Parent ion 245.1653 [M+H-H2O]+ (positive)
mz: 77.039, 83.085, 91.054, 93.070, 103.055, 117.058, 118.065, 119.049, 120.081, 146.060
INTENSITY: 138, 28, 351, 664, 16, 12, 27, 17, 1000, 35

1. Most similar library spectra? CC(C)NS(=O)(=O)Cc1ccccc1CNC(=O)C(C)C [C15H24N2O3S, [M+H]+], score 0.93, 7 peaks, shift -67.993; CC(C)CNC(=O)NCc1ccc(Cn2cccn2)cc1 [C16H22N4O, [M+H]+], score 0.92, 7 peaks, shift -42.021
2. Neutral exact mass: 262.1681
3. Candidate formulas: C15H22N2O2 (+1.8 ppm), C13H27O3P (-4.6 ppm), C10H23ClN6 (+5.0 ppm); 7 CHNOPSFCl formulas within 10 ppm
4. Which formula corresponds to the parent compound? C15H22N2O2
5. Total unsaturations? 6
6. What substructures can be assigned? alcohol, urea, benzene ring
7. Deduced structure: O=C(NCc1ccccc1CO)NCC1CCCC1
8. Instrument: Bruker timsTOF Pro 2
9. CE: 40 eV
10. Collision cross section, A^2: 160.6
